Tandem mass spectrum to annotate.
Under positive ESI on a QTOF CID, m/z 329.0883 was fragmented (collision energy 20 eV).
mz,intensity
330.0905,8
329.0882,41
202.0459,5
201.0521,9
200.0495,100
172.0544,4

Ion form [M+H]+; neutral M computed as 329.0883 - 1.0073 = 328.0810.
83 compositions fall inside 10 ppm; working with C13H14F2N4O2S (+1.4 ppm; RDBE 8).
Formulas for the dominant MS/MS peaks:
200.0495 C7H10N3O2S+, loss of C6H5F2N
172.0544 C6H10N3OS+, loss of C7H5F2NO
Interpreted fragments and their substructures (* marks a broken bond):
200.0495 *C(=O)CSc1nncn1CCOC
172.0544 *CSc1nncn1CCOC
Answer: C13H14F2N4O2S, COCCn1cnnc1SCC(=O)Nc1cc(F)ccc1F
